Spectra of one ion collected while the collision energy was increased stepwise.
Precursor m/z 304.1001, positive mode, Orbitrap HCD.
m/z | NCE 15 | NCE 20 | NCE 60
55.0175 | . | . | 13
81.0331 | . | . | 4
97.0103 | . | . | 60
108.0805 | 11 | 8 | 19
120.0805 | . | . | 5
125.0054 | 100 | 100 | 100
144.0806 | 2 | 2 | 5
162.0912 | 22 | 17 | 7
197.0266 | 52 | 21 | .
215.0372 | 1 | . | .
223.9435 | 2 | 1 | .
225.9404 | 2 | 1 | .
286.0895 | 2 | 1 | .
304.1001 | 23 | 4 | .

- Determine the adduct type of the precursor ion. [M+H]+
- Give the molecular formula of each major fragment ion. 197.0266 C9H9O3S+, 162.0912 C10H12NO+, 125.0054 C6H5OS+, 108.0805 C7H10N+, 97.0103 C5H5S+, 55.0175 C3H3O+
- Which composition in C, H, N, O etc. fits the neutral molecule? C16H17NO3S
- Give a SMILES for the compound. Cc1ccccc1NC(=O)CCS(=O)(=O)c1ccccc1
